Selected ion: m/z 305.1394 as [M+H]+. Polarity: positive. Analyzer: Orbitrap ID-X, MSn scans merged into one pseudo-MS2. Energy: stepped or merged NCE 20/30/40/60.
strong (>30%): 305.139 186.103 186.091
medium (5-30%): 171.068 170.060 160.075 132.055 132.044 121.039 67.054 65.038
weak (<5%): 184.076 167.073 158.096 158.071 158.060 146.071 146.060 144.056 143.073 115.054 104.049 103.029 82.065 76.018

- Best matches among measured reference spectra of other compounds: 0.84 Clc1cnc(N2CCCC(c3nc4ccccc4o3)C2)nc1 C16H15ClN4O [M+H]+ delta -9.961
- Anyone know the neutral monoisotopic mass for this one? 304.1324
- What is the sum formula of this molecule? C18H16N4O
- Molecule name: 6-[3-(1,3-Benzoxazol-2-yl)piperidin-1-yl]pyridine-3-carbonitrile
- Structure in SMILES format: N#Cc1ccc(N2CCCC(c3nc4ccccc4o3)C2)nc1
